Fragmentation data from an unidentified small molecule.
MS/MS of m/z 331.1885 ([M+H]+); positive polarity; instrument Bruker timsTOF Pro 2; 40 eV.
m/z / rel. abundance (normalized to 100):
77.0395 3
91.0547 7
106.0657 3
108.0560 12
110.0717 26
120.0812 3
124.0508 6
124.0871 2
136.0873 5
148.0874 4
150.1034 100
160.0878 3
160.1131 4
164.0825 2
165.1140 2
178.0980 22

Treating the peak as [M+H]+ leaves a neutral of 331.1885 - 1.0073 = 330.1812 Da.
38 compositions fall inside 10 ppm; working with C16H22N6O2 (+2.4 ppm; RDBE 9).
Identify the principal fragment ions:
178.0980 C9H12N3O+, loss of C7H11N3O
150.1034 C8H12N3+, loss of C8H11N3O2
124.0508 C5H6N3O+, loss of C11H17N3O
110.0717 C5H8N3+, loss of C11H15N3O2
108.0560 C5H6N3+, loss of C11H17N3O2
Cleaved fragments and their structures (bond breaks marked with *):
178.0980 *C1CCCN(c2ccn(C)n2)C1=O
124.0508 *C(=O)N(*)c1ccn(C)n1
110.0717 *CN(*)c1ccn(C)n1
108.0560 *CN(*)c1ccn(C)n1
Everything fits O=C1C(n2cc(CC(O)C3CC3)nn2)CCCN1c1ccn(C)n1, a C16H22N6O2 molecule.
